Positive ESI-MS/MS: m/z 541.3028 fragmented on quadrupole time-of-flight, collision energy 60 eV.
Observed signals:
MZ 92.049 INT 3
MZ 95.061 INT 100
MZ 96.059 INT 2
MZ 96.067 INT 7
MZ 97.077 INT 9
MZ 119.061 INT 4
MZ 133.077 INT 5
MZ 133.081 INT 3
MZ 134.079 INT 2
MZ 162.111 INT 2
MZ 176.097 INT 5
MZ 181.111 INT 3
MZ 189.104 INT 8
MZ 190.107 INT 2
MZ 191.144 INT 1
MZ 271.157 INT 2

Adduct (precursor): [2M+H]+
Q: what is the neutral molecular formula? C15H18N4O
Which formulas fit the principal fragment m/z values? 133.077 C8H9N2+; 119.061 C7H7N2+; 97.077 C5H9N2+; 95.061 C5H7N2+
Which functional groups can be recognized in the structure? lactam, aniline nitrogen, benzene ring, pyrazole
Inferred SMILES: CC1CN(Cc2ccnn2C)c2ccccc2NC1=O
